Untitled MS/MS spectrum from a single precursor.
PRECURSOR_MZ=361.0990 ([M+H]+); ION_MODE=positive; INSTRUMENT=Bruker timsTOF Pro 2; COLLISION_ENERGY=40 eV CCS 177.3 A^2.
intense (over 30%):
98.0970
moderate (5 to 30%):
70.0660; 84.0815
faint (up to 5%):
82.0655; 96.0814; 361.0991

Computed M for [M+H]+: 361.0990 - 1.0073 = 360.0917
The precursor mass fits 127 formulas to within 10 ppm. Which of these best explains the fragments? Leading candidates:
C12H16N4O9 0.0 ppm, 100%
C15H21ClN2O4S +1.9 ppm, 100%
C18H18Cl2N4 +2.4 ppm, 100%
The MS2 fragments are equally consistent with C15H21ClN2O4S and with C12H16N4O9; C15H21ClN2O4S is the formula (+1.9 ppm, RDBE 6).
Fragment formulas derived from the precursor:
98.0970 C6H12N+, loss of C9H10ClNO4S
96.0814 C6H10N+, loss of C9H12ClNO4S
84.0815 C5H10N+, loss of C10H12ClNO4S
70.0660 C4H8N+, loss of C11H14ClNO4S; pyrrolinium (proline/pyrrolidine immonium)
Fragment-to-structure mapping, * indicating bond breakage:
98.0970 *CC1CCCN1C
96.0814 *CC1CCCN1C
84.0815 *C1CCCN1C
The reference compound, c1c(Cl)c(S(=O)(=O)N(C)CC2CCCN2C)cc2c1OCCO2, has the formula C15H21ClN2O4S.
Stereochemistry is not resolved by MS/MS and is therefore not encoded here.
